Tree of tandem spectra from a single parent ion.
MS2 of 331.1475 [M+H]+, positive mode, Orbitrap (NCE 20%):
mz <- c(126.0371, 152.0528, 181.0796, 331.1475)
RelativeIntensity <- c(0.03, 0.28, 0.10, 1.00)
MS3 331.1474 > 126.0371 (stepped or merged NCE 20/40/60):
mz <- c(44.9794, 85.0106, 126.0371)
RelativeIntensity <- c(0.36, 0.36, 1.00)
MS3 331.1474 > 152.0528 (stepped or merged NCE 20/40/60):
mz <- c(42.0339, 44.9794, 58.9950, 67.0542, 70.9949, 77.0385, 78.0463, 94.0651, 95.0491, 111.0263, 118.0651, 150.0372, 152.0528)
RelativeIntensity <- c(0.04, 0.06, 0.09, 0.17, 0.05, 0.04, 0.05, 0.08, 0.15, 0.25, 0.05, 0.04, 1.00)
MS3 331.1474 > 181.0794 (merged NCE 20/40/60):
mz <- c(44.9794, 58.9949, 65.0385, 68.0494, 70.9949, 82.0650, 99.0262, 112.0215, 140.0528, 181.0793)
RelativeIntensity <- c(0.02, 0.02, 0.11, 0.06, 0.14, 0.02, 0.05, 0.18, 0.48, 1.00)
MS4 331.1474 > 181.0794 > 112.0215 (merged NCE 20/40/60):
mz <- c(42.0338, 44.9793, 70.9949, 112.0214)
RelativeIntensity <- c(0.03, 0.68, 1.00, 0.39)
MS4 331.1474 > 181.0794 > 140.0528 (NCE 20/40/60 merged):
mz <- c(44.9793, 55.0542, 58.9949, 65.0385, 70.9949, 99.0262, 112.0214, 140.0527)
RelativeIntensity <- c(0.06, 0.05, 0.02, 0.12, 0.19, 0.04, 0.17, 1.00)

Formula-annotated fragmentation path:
C18H23N2O2S+ -(C12H15NO2)-> C6H8NS+
C18H23N2O2S+ -(C10H13NO2)-> C8H10NS+
C18H23N2O2S+ -(C9H10O2)-> C9H13N2S+ -(C4H7N)-> C5H6NS+
C18H23N2O2S+ -(C9H10O2)-> C9H13N2S+ -(C2H3N)-> C7H10NS+
Question: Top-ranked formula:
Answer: C18H22N2O2S
Question: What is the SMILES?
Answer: Cc1cccc(OCC(=O)N(C)C2CCCc3nc(C)sc32)c1
